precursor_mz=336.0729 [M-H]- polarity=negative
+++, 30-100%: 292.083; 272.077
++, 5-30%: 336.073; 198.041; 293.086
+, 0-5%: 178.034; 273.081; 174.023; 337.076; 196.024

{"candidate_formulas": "C11H11F4N5O3 (+1.1 ppm), C13H17F2NO5S (+1.9 ppm), C9H16F4N3O4P (-3.8 ppm), C10H21F2NO5S2 (-8.1 ppm); 81 CHNOPSFCl formulas within 10 ppm", "formula": "C13H17F2NO5S", "smiles": "Cc1oc(C)c(S(=O)(=O)NCC2CCCC2(F)F)c1C(=O)O", "instrument": "Bruker timsTOF Pro 2", "collision_energy": "20 eV", "ccs": "171.3"}
